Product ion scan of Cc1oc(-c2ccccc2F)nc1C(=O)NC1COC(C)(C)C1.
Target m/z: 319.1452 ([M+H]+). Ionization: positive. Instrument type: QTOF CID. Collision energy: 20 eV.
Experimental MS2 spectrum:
major: 263.083 [C13H12FN2O3+] / 221.073 [C11H10FN2O2+] / 204.046 [C11H7FNO2+]. moderate: 319.146 [C17H20FN2O3+] / 301.136 [C17H18FN2O2+] / 245.073 [C13H10FN2O2+] / 222.069 / 81.071 [C6H9+].
CCS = 176.4
